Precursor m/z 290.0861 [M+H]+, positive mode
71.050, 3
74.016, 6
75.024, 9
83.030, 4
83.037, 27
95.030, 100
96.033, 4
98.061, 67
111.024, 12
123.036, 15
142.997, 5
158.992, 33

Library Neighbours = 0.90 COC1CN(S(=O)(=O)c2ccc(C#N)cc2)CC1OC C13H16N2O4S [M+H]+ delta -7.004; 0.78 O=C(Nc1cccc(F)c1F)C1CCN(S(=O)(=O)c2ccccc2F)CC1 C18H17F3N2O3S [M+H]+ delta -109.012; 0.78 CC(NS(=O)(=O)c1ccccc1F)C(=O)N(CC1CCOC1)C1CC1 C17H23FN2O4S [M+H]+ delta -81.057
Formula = C12H16FNO4S
Fragments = 158.992 C6H4FO2S+; 123.036 C3H9NO2S+; 98.061 C5H8NO+; 95.030 C6H4F+; 83.037 C4H5NO+
Smiles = COC1CN(S(=O)(=O)c2ccccc2F)CC1OC
Instrument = Bruker timsTOF Pro 2
Collision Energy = 40 eV
Ccs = 154.2
